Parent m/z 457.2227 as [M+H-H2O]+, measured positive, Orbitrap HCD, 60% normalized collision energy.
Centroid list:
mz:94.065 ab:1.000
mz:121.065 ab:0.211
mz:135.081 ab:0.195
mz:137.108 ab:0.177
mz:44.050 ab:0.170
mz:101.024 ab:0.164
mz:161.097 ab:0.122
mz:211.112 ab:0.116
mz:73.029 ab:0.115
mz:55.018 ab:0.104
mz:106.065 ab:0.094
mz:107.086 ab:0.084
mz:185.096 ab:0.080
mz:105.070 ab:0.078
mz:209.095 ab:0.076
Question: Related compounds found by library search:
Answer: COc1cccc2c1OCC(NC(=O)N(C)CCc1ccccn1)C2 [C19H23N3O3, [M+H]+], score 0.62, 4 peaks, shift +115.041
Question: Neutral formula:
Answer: C26H34O8
Question: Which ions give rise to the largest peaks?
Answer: 211.112 C15H15O+, 161.097 C11H13O+, 135.081 C9H11O+, 121.065 C8H9O+, 101.024 C4H5O3+
Question: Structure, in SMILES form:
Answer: CC1CC2C(C(O)CC3(C)C2CCC3(O)C(=O)COC(=O)CCC(=O)O)C2(C)C=CC(=O)C=C12
Question: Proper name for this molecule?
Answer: Methylprednisolone hemisuccinate
